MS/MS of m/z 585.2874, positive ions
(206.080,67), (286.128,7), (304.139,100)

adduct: [2M+Na]+
formula: C12H19N5O3
smiles: COC1CCCCN(CC(=O)Nc2ncnn2C)C1=O
instrument: Bruker timsTOF Pro 2
collision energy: 60 eV
ccs: 238.1
